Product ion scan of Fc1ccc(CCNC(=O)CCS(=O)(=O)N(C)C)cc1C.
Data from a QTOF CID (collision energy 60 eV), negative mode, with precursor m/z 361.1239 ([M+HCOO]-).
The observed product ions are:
strong (>30%): 63.9619 64.9701 108.0126 123.0619
medium (5-30%): 90.9857
Ion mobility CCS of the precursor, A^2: 181.7
